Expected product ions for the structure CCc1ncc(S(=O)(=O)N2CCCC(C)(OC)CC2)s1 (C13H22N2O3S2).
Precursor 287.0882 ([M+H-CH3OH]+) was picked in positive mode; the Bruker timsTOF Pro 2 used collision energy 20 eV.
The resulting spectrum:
95.085	94	C7H11+
112.023	261	C5H6NS+
112.115	36
141.051	30
155.063	155
168.083	34
175.983	999	C5H6NO2S2+
205.009	91	C6H9N2O2S2+
205.013	112
219.025	394	C7H11N2O2S2+
223.123	92
287.088	722	C12H19N2O2S2+
CCS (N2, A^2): 159.2
